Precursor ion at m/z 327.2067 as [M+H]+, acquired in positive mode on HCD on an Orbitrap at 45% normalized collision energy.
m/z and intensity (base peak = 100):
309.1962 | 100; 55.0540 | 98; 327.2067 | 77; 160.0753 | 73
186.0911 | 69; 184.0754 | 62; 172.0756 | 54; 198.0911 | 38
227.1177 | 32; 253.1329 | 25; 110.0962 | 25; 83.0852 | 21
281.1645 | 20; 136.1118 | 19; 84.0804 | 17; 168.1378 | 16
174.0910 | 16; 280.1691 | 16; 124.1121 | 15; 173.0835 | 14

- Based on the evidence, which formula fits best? C20H26N2O2
- Name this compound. hydroquinidine
- Give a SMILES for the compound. CCC1CN2CCC1CC2C(O)c1ccnc2ccc(OC)cc12
